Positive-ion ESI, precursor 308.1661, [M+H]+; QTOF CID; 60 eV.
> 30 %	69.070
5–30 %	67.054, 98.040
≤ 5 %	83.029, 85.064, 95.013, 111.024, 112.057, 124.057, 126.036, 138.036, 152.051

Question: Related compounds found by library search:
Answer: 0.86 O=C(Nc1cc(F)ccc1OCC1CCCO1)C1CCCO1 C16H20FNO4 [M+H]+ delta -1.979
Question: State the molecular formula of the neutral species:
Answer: C17H22FNO3
Question: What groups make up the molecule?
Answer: amide; benzene ring; aryl fluoride
Question: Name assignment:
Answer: N-{5-fluoro-2-[(oxolan-2-yl)methoxy]phenyl}cyclopentanecarboxamide
Question: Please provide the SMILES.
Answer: O=C(Nc1cc(F)ccc1OCC1CCCO1)C1CCCC1
